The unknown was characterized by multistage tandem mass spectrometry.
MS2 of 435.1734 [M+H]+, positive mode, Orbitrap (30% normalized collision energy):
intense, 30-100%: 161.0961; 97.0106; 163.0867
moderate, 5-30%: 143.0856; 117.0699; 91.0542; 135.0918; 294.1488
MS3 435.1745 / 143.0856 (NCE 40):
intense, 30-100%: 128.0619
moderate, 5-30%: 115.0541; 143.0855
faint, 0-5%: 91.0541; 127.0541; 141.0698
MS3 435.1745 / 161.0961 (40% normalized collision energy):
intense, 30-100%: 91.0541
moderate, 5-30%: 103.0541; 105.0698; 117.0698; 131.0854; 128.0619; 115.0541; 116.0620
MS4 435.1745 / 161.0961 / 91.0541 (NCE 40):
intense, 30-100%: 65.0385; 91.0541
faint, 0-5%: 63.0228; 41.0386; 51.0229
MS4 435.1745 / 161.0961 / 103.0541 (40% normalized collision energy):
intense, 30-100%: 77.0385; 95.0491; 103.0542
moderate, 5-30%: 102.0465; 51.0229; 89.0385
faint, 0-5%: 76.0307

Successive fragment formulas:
C25H27N2O3S+, minus C14H16N2O3S gives C11H11+
C25H27N2O3S+, minus C14H14N2O2S gives C11H13O+, minus C4H6O gives C7H7+
C25H27N2O3S+, minus C14H14N2O2S gives C11H13O+, minus C3H6O gives C8H7+
formula	C25H26N2O3S
smiles	O=C(Cc1ccc(NC(=O)C2(c3ccccc3)CCOCC2)cc1)NCc1cccs1
